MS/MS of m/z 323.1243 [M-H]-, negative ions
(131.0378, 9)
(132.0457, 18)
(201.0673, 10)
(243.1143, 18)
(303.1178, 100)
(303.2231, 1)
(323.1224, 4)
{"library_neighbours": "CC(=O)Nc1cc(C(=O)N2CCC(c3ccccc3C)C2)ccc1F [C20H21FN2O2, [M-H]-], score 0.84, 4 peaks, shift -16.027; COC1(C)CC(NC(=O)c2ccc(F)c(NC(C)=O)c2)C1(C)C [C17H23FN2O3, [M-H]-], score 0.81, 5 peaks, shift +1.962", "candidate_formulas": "C11H16F4N6O (-1.8 ppm), C16H21FN2O2S (+2.5 ppm), C8H17F5N6O2 (-5.4 ppm), C13H25FN2O2S2 (-7.9 ppm), C8H20ClF3N6O2 (+8.5 ppm); 50 CHNOPSFCl formulas within 10 ppm", "formula": "C16H21FN2O2S", "groups": "amide; thioether; benzene ring; aryl fluoride", "smiles": "CC(=O)Nc1cc(C(=O)N2CCSC(C(C)C)C2)ccc1F", "instrument": "Bruker timsTOF Pro 2", "collision_energy": "stepped 20/40/60 eV", "ccs": "174.7"}
